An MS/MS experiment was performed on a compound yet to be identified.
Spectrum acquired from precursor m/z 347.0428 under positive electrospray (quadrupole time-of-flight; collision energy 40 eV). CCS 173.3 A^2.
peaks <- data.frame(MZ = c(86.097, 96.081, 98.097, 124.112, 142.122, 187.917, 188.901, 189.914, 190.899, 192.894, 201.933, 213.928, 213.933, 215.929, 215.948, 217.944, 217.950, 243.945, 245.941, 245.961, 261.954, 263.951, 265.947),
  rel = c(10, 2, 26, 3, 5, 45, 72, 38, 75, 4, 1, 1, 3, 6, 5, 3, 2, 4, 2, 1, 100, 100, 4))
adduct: [M+H]+
formula: C13H19BrN2O2S
smiles: C1CCCCN1CC(CO)NC(=O)c1csc(Br)c1
